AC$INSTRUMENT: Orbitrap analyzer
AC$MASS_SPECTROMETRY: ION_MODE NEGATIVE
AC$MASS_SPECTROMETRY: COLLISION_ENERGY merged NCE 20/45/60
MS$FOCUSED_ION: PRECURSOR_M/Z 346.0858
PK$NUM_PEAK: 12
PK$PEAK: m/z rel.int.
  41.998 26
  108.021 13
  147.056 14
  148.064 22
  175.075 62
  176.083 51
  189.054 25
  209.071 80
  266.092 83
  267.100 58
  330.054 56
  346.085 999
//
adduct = [M-H]-
formula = C16H17N3O4S
name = PFI-1
smiles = O=S(=O)(Nc1ccc2c(c1)CN(C)C(=O)N2)c1ccccc1OC
